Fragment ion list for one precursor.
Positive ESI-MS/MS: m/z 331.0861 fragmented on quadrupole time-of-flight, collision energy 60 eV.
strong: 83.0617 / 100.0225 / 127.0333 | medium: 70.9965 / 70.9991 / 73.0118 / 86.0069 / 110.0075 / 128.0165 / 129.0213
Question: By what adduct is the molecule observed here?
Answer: [M+H]+
Question: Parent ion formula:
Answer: C15H15N4O3S+
Question: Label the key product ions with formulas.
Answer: 127.0333 C5H7N2S+, 110.0075 C5H4NS+, 100.0225 C4H6NS+, 86.0069 C3H4NS+
Question: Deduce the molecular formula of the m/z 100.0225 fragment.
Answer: C4H6NS+
Question: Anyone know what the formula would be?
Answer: C15H14N4O3S
Question: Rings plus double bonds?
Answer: 11
Question: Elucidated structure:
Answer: CC(=O)N(C)c1nc(Cn2c(-c3ccccc3)noc2=O)cs1
